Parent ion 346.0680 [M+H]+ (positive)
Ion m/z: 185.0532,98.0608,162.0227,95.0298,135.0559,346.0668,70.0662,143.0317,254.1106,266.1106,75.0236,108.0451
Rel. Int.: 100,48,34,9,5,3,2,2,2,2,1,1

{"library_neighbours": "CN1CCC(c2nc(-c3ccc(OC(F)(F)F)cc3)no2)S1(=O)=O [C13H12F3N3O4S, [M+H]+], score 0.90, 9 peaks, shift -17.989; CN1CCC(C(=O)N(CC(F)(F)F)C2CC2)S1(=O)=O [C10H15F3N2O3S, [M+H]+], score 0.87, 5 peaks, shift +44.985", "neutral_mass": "345.0595", "formula": "C13H13F2N3O4S", "groups": "sulfonamide; benzene ring", "smiles": "CN1CCC(c2nc(-c3ccc(OC(F)F)cc3)no2)S1(=O)=O", "instrument": "Bruker timsTOF Pro 2", "collision_energy": "20/40/60 eV combined", "ccs": "174.1"}
